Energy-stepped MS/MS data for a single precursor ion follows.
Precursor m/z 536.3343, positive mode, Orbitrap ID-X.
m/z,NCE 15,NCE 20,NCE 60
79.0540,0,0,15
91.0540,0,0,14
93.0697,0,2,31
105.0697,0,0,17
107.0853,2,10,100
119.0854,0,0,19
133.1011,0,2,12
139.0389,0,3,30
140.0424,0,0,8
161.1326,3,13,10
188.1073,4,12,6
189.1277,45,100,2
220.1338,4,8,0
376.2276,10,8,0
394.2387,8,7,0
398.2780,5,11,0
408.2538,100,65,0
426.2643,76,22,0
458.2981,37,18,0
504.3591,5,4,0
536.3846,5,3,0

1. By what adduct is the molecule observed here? [M+NH4]+
2. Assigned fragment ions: 426.2643 C26H36NO4+, 408.2538 C26H34NO3+, 91.0540 C7H7+
3. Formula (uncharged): C28H42N2O7
4. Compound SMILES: COC1CCC=C(C)C(=O)Nc2cc(O)cc(c2)CC(C)CC(OC)C(O)C(C)C=C(C)C1OC(N)=O
